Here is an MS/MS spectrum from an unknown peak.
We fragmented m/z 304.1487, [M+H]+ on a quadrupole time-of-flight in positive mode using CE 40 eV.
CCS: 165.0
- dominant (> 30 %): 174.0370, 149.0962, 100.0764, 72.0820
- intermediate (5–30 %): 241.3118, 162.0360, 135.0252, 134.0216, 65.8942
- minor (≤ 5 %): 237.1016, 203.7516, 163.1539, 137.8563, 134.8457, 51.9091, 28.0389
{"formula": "C16H21N3OS", "smiles": "CN1CCOC(CNCc2nc(-c3ccccc3)cs2)C1"}
